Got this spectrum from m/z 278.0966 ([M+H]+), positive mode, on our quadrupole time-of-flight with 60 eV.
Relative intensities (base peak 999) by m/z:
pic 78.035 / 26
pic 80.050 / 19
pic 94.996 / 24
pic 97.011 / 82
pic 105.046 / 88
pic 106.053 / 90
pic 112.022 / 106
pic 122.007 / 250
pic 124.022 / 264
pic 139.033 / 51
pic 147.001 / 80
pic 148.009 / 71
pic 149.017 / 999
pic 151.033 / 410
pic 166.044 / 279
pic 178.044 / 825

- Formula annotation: C13H15N3O2S
- Functional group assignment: ester, methoxy, aniline nitrogen, thiophene, pyrimidine
- Best-matching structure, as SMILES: n1cnc(NCC2(C(=O)OC)CC2)c2scc(C)c12
- Which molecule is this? methyl 1-[({7-methylthieno[3,2-d]pyrimidin-4-yl}amino)methyl]cyclopropane-1-carboxylate
